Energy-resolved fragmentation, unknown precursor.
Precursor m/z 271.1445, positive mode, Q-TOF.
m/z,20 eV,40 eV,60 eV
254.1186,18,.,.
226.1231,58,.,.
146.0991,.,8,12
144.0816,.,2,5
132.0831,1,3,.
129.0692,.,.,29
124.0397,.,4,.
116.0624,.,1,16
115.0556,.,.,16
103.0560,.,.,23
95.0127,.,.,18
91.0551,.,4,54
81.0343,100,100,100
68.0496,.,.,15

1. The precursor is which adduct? [M+H]+
2. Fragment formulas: 254.1186 C16H16NO2+, 226.1231 C15H16NO+, 146.0991 C10H12N+, 129.0692 C10H9+, 116.0624 C9H8+, 115.0556 C9H7+, 103.0560 C8H7+, 95.0127 C5H3O2+
3. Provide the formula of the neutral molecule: C16H18N2O2
4. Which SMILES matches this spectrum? CC1c2ccccc2CCN1C(=O)c1ccc(CN)o1
5. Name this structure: 1-[5-(1-methyl-1,2,3,4-tetrahydroisoquinoline-2-carbonyl)furan-2-yl]methanamine
